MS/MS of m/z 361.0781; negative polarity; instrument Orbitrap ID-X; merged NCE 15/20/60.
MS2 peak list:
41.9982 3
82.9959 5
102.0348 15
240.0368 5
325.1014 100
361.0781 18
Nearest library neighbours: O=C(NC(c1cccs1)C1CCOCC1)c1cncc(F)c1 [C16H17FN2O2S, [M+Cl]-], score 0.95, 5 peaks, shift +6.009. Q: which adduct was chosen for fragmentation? [M+Cl]-. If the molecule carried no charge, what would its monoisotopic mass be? 326.1089. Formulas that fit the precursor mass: C18H18N2O2S (-0.6 ppm), C9H20FN6O2PS (-1.0 ppm), C13H19ClN6S (+2.0 ppm), C15H16F2N2O4 (+2.7 ppm), C13H21F3N2S2 (-3.5 ppm); 32 CHNOPSFCl formulas within 5 ppm. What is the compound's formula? C18H18N2O2S. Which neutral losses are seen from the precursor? ClH (hydrogen chloride) to 325.1014. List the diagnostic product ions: 41.9982 = cyanate. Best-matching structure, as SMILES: N#Cc1cccc(C(=O)NC(c2cccs2)C2CCOCC2)c1.
